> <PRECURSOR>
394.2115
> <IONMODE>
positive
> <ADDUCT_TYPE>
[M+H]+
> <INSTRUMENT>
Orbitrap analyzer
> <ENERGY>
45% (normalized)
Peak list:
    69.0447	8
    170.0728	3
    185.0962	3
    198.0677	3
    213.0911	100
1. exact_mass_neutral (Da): 393.2052
2. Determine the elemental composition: C23H27N3O3
3. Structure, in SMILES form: COc1ccccc1Oc1ccc(CNC2CC(Cn3ccnc3)CC2O)cc1
